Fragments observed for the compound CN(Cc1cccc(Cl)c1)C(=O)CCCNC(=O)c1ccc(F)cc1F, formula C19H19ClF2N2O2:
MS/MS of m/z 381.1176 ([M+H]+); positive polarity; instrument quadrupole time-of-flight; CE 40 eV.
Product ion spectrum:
{"moz": [113.020, 125.016, 141.015, 156.058, 224.084], "i": [28, 261, 999, 21, 153], "assignment": ["C6H3F2+", "", "C7H3F2O+", "", ""]}
Ion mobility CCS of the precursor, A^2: 190.4
